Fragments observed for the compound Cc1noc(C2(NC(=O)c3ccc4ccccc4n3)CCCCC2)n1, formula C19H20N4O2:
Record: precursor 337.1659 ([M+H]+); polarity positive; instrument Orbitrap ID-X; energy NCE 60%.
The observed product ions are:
(79.0540, 31) (C6H7+)
(81.0695, 323) (C6H9+)
(109.0645, 24) (C7H9O+)
(111.0550, 29) (C5H7N2O+)
(128.0491, 196) (C9H6N+)
(146.0597, 1000) (C9H8NO+)
(155.0600, 22) (C10H7N2+)
(165.1019, 58) (C9H13N2O+)
(174.0548, 63)
(225.1385, 51) (C15H17N2+)
(235.1230, 39) (C16H15N2+)
